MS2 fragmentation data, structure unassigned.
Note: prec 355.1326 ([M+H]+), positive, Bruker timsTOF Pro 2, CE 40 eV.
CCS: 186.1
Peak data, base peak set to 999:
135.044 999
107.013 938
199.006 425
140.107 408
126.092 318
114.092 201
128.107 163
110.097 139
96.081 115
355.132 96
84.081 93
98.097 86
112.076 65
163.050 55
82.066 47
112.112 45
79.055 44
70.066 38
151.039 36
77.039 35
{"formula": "C16H22N2O5S", "smiles": "O=S(=O)(NCC1CN(C2CC2)CCO1)c1cccc2c1OCCO2"}
